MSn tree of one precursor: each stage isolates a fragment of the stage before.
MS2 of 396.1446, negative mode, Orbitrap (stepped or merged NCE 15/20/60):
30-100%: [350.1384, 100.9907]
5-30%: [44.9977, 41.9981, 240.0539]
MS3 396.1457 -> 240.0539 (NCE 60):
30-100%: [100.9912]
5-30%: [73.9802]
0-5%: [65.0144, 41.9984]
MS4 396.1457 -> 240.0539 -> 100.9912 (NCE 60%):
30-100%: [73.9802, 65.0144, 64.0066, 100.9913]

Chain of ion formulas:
C17H23ClN5O4- -(C7H12N2O2)-> C10H11ClN3O2- -(C7H9NO2)-> C3H2ClN2-
Adduct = [M+HCOO]-
Formula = C16H22ClN5O2
Smiles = Cc1cc(CC(=O)NC2CC(Cn3cc(Cl)cn3)CC2O)n(C)n1
